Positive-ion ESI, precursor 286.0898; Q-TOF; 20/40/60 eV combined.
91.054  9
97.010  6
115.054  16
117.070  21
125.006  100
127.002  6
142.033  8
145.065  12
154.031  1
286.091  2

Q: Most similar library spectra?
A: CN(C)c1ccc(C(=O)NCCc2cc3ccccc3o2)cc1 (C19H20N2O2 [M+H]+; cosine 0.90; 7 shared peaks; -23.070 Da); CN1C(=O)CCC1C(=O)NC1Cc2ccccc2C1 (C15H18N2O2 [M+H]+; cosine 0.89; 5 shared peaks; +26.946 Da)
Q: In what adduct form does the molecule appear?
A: [M+H-H2O]+
Q: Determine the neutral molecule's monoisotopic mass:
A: 303.0929
Q: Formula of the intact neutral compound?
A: C16H17NO3S
Q: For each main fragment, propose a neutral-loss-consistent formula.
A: 145.065 C10H9O+; 125.006 C6H5OS+; 117.070 C9H9+; 115.054 C9H7+; 91.054 C7H7+
Q: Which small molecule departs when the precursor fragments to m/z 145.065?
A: C6H7NOS
Q: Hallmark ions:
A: 91.054 = benzyl/tropylium
Q: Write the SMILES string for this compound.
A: Cc1ccc(C(=O)NCC(Cc2ccccc2)C(=O)O)s1
